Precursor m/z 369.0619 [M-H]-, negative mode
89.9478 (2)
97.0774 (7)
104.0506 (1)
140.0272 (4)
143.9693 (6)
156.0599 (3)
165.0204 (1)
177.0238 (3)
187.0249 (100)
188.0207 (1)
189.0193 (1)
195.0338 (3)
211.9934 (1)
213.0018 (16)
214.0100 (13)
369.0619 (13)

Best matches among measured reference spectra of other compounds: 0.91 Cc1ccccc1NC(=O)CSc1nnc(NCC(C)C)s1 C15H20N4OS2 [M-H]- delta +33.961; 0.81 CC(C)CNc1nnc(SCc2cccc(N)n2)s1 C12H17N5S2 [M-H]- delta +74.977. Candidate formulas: C10H16FN4O8P (+0.5 ppm), C15H19ClN4OS2 (+0.8 ppm), C13H15F4N2O4P (-3.7 ppm), C15H22Cl2FO3P (+6.5 ppm); 166 CHNOPSFCl formulas within 10 ppm. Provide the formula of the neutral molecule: C15H19ClN4OS2. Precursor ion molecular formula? C15H18ClN4OS2-. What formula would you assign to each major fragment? 214.0100 C9H9ClNOS-; 143.9693 C3H2N3S2-; 140.0272 C7H7ClN-. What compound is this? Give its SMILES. Cc1ccc(NC(=O)CSc2nnc(NCC(C)C)s2)c(Cl)c1. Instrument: Bruker timsTOF Pro 2. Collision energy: stepped 20/40/60 eV. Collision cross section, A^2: 191.4.
